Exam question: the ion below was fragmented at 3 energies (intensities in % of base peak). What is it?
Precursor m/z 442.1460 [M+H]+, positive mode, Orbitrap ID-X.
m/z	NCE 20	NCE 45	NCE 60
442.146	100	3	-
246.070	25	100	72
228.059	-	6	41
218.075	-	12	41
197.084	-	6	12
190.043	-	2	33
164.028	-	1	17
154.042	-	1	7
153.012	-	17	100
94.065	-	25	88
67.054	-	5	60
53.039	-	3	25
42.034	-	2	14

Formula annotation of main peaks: 246.070 C12H12N3OS+, 228.059 C12H10N3S+, 218.075 C11H12N3S+, 197.084 C10H14ClN2+, 190.043 C9H8N3S+, 164.028 C7H6N3S+, 94.065 C6H8N+, 67.054 C5H7+
What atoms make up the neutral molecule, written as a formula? C22H24ClN5OS
Connectivity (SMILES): O=C(C1CCCN(c2nc3cccnc3s2)C1)N1CCN(c2cccc(Cl)c2)CC1
Assigned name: 1-(3-CHLOROPHENYL)-4-(1-{[1,3]THIAZOLO[5,4-B]PYRIDIN-2-YL}PIPERIDINE-3-CARBONYL)PIPERAZINE
